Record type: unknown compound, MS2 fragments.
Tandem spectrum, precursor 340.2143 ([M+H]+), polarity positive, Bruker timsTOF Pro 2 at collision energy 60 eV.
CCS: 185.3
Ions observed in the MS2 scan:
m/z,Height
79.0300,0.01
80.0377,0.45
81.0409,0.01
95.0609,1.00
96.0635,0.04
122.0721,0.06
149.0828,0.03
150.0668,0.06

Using [M+H]+, the arithmetic 340.2143 - 1.0073 gives 339.2070 Da for M.
Entry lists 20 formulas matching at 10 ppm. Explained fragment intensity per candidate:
C16H26FN5O2 -0.1 ppm, 97%
C17H30N3O2P -1.6 ppm, 97%
C18H30ClN3O -2.1 ppm, 97%
C19H25N5O +3.3 ppm, 97%
C16H29N5OS -6.7 ppm, 97%
Tie-break: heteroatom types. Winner C19H25N5O (+3.3 ppm, RDBE 10); runner-up C16H26FN5O2 needs more element kinds.
My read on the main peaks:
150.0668 C7H8N3O+, loss of C12H18N2
149.0828 C7H9N4+, loss of C12H17NO
122.0721 C6H8N3+, loss of C13H18N2O
80.0377 C4H4N2+, loss of C15H22N3O
Substructures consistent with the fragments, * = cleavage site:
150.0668 *C(=O)c1cnc(N(C)C)cn1
122.0721 *c1cnc(N(C)C)cn1
80.0377 *c1cnc(*)cn1
The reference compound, CCC1CN(c2ccccc2)CCN1C(=O)c1cnc(N(C)C)cn1, has the formula C19H25N5O.
